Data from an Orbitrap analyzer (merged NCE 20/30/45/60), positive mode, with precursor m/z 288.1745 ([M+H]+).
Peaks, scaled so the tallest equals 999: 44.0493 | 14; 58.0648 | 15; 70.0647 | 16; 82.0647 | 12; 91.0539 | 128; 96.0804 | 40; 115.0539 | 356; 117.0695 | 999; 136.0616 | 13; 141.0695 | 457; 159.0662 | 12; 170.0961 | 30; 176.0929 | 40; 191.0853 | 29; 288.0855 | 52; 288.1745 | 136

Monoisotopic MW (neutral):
287.1674
What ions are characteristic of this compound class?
91.0539 = benzyl/tropylium
Determine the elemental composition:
C21H21N
Connectivity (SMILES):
CN(CC=Cc1ccccc1)Cc1cccc2ccccc12
Identify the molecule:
Naftifine
